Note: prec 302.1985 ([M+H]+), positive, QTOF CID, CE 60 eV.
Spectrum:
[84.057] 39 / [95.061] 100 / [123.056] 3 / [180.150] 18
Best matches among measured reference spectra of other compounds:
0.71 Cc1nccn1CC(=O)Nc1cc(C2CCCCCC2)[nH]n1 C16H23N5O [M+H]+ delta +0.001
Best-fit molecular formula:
C16H23N5O
What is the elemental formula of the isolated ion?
C16H24N5O+
MS2 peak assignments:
180.150 C10H18N3+, 123.056 C6H7N2O+, 95.061 C5H7N2+, 84.057 C3H6N3+
In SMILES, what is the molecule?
Cc1cc(CC(=O)Nc2cc(C3CCCCCC3)[nH]n2)n[nH]1
Record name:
N-(5-cycloheptyl-1H-pyrazol-3-yl)-2-(5-methyl-1H-pyrazol-3-yl)acetamide
